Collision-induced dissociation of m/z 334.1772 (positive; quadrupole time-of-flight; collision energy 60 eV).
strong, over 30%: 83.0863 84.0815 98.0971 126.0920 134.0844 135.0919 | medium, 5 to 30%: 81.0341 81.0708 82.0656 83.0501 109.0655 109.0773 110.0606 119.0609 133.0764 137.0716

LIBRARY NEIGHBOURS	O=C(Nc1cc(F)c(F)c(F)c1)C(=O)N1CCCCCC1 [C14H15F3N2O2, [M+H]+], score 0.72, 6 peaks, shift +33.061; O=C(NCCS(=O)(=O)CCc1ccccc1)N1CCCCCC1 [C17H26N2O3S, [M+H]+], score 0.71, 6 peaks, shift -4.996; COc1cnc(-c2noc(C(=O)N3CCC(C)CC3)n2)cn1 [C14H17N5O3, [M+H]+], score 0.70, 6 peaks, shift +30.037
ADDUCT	[M+H]+
CANDIDATE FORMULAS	C10H20F5N7 (-0.3 ppm), C17H29ClFNS (+1.8 ppm), C17H23N3O4 (+3.2 ppm), C12H23F4N3O3 (+7.1 ppm); 33 CHNOPSFCl formulas within 10 ppm
FORMULA	C17H23N3O4
FRAGMENTS	126.0920 C7H12NO+, 98.0971 C6H12N+, 83.0863 C6H11+
SMILES	Cc1ccc(N2CCN(C(=O)C(=O)N3CCCC(C)C3)CC2=O)o1
